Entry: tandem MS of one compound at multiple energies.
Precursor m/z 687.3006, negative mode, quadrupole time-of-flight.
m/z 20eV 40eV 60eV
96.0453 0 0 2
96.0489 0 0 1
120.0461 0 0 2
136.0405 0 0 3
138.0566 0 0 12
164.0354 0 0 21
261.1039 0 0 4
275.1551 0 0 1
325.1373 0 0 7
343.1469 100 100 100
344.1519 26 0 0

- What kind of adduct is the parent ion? [2M-H]-
- What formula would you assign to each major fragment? 164.0354 C8H6NO3-, 138.0566 C7H8NO2-
- What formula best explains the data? C19H21FN2O3
- What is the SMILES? Cc1cc(O)cc(=O)n1CC(=O)NCC1(Cc2ccc(F)cc2)CC1
